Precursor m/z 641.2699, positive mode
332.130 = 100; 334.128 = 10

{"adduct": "[2M+Na]+", "formula": "C16H23NO3S", "fragments": "332.130 C16H23NNaO3S+", "instrument": "Bruker timsTOF Pro 2", "collision_energy": "20 eV", "ccs": "249.3"}
